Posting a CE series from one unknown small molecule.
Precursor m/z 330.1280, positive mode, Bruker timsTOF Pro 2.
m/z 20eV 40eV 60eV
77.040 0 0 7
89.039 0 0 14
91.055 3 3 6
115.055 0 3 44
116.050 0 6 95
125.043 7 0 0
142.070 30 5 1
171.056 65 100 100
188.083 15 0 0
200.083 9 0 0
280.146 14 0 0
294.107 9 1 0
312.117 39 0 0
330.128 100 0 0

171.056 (C10H7N2O+) becomes the base peak at high energy, while 330.128 (C17H20N3O2S+) holds that role at low energy.
Precursor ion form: [M+H]+. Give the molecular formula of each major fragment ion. 312.117 C17H18N3OS+, 280.146 C17H18N3O+, 188.083 C10H10N3O+, 171.056 C10H7N2O+, 142.070 C7H12NS+. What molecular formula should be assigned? C17H19N3O2S. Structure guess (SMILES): C(=O)(c1cc(-c2ccccc2)[nH]n1)N1CCC2CCC(C1)S2=O. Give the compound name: 3-(5-phenyl-1H-pyrazole-3-carbonyl)-9lambda4-thia-3-azabicyclo[4.2.1]nonan-9-one.
